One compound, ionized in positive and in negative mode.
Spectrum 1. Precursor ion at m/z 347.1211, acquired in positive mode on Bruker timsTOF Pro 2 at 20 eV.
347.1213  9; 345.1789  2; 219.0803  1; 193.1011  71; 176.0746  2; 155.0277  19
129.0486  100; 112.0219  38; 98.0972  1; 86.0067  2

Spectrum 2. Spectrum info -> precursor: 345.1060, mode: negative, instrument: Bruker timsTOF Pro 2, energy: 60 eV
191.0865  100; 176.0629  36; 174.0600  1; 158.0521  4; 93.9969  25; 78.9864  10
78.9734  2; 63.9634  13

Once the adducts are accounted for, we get 346.1138 from 347.1211 as [M+H]+; 346.1133 from 345.1060 as [M-H]-.
{"formula": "C13H22N4O3S2", "fragments": "from the [M-H]- precursor, 191.0865 C7H15N2O2S-, 176.0629 C6H12N2O2S-, 93.9969 CH4NO2S-, 78.9864 CH3O2S-, 63.9634 O2S-", "name": "1-(2-methanesulfonamidocyclohexyl)-3-[1-(1,3-thiazol-2-yl)ethyl]urea", "smiles": "CC(NC(=O)NC1CCCCC1NS(C)(=O)=O)c1nccs1"}
